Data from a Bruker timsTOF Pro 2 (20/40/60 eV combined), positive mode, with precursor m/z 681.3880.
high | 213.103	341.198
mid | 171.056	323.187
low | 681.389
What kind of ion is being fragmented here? [2M+H]+. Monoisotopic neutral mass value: 340.1899. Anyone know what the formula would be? C19H24N4O2. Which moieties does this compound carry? amide; lactam; benzene ring; pyrazole. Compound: N-{[(2R)-6-oxopiperidin-2-yl]methyl}-5-phenyl-1-(propan-2-yl)-1H-pyrazole-4-carboxamide. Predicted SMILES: C(C)(C)n1ncc(C(=O)NCC2CCCC(=O)N2)c1-c1ccccc1.
